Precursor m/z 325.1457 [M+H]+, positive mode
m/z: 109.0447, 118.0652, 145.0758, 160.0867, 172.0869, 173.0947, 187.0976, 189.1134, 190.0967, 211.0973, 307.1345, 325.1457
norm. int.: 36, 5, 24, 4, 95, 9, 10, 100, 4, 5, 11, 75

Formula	C18H17FN4O
Diagnostic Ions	109.0447 = fluorobenzyl
Rdbe	12
Smiles	n1(C)nccc1-c1cncc(CNC(=O)Cc2ccc(F)cc2)c1
Instrument	Orbitrap ID-X
Collision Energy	NCE 45
